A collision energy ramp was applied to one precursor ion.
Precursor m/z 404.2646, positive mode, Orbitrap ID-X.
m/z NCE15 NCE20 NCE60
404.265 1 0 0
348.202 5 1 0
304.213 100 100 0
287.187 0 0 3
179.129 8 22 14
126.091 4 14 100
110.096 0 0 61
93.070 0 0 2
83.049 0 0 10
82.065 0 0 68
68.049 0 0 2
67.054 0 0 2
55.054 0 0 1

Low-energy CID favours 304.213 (C16H26N5O+), whereas high-energy CID favours 126.091 (C7H12NO+).
{"adduct": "[M+H]+", "fragments": "304.213 C16H26N5O+, 179.129 C9H15N4+, 126.091 C7H12NO+, 110.096 C7H12N+, 83.049 C5H7O+, 82.065 C5H8N+", "formula": "C21H33N5O3", "smiles": "CC(C)(C)OC(=O)N1CCC(CC(=O)N2C3CCC2CC(n2cncn2)C3)CC1"}
